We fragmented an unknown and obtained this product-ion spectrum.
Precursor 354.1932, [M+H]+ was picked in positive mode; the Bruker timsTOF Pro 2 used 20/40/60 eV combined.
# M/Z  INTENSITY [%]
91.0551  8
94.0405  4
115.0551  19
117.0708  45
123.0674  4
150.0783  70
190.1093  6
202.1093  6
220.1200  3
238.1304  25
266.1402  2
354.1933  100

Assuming [M+H]+, subtracting the adduct gives 354.1932 - 1.0073 = 353.1859 Da for the neutral.
formula_candidates=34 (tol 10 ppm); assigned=C19H23N5O2; error=+2.1 ppm; rdbe=11
Consistent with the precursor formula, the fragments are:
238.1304 C10H16N5O2+, loss of C9H8
202.1093 C10H12N5+, loss of C9H12O2
190.1093 C9H12N5+, loss of C10H12O2
150.0783 C6H8N5+, loss of C13H16O2
117.0708 C9H9+, loss of C10H15N5O2
115.0551 C9H7+, loss of C10H17N5O2
91.0551 C7H7+, loss of C12H17N5O2; benzyl/tropylium
Structural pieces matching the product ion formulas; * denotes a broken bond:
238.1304 *N(C)c1ncnc2c1ncn2C(CO)C(C)O
150.0783 *N(C)c1ncnc2c1ncn2*
117.0708 *C1Cc2ccccc2C1
115.0551 *C1Cc2ccccc2C1
It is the C19H23N5O2 compound drawn as c12ccccc1CC(N(C)c1ncnc3c1ncn3C(CO)C(C)O)C2.
